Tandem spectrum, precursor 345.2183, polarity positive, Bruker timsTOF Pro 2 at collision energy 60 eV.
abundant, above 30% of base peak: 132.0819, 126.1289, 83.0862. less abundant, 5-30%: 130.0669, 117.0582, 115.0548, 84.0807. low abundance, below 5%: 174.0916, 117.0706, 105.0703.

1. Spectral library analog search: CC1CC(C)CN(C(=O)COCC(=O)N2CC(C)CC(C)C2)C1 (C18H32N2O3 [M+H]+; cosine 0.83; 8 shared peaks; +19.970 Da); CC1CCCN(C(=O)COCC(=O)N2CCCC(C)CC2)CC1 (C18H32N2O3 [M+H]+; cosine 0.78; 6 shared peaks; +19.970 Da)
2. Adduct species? [M+H]+
3. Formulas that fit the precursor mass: C10H29FN8O2S (-2.3 ppm), C11H30FN6O3P (+2.7 ppm), C20H28N2O3 (+3.0 ppm); 26 CHNOPSFCl formulas within 10 ppm
4. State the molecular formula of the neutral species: C20H28N2O3
5. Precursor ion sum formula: C20H29N2O3+
6. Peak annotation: 132.0819 C9H10N+; 130.0669 C9H8N+; 126.1289 C8H16N+; 115.0548 C9H7+; 83.0862 C6H11+
7. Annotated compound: 2-{3-[cyclohexyl(methyl)amino]propanoyl}-1,2,3,4-tetrahydroisoquinoline-4-carboxylic acid
8. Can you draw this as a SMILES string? CN(CCC(=O)N1Cc2ccccc2C(C(=O)O)C1)C1CCCCC1
